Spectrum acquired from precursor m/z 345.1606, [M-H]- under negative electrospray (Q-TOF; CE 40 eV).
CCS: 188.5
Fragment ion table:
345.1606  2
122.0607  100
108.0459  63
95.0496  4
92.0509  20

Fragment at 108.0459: C6H6NO-
Seeing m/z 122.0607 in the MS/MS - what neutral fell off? C15H13NO
Assigned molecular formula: C22H22N2O2
Total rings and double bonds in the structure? 13
Proposed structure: Cc1ccn(CC(=O)NC(C)(c2ccccc2)c2ccccc2)c(=O)c1
